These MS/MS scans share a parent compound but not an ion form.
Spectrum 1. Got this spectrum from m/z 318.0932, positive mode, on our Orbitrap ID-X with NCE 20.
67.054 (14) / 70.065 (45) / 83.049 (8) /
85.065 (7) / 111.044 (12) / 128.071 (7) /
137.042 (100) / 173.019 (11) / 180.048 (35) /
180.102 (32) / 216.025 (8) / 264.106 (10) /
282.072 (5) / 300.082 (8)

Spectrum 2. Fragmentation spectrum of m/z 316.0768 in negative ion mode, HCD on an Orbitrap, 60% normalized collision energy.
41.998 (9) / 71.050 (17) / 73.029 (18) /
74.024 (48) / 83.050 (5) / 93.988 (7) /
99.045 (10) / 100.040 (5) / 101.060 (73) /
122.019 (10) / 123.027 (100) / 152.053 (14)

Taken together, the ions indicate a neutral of 317.0859 from 318.0932 as [M+H]+; 317.0841 from 316.0768 as [M-H]-.
FORMULA: C14H20ClNO3S
FRAGMENTS: from the [M-H]- precursor, 123.027 C7H7S-, 101.060 C5H9O2-, 74.024 C2H4NO2-, 73.029 C3H5O2-, 71.050 C4H7O-
SMILES: O=C(NCCCCc1ccc(Cl)s1)C(O)C1(O)CCC1
